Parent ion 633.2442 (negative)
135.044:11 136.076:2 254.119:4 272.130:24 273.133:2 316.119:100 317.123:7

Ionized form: [2M-H]-. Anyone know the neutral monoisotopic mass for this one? 317.1263. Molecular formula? C17H19NO5. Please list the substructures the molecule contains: carboxylic acid, amide, methoxy, benzene ring, furan. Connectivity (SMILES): CCc1oc(C(=O)Nc2cc(COC)cc(C(=O)O)c2)cc1C. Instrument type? Bruker timsTOF Pro 2. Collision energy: 40 eV. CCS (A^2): 262.3.
